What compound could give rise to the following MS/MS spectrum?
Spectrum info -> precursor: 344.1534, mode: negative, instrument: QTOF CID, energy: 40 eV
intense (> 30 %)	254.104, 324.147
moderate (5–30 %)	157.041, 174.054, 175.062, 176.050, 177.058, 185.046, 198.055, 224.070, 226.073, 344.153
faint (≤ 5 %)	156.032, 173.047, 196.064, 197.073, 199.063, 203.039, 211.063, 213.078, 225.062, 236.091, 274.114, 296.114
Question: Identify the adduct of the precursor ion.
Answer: [M-H]-
Question: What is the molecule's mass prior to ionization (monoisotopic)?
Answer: 345.1601
Question: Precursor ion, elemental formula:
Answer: C17H19FN5O2-
Question: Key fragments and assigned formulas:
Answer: 324.147 C17H18N5O2-; 254.104 C13H12N5O-; 185.046 C9H5N4O-
Question: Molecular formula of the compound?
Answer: C17H20FN5O2
Question: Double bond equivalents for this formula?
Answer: 10
Question: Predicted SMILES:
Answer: CCCC(=O)N1CCCC1C(=O)Nc1ccc(-c2nc[nH]n2)cc1F
